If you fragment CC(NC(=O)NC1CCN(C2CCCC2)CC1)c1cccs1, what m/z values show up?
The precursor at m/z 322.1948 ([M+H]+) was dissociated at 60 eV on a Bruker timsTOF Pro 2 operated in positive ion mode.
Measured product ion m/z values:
- Major, > 30 %: 111.027 [C6H7S+]
- Moderate, 5–30 %: 77.040 [C6H5+] / 84.082 [C5H10N+] / 152.145 [C10H18N+]
- Minor, ≤ 5 %: 78.047 [C6H6+]
Collision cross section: 176.8
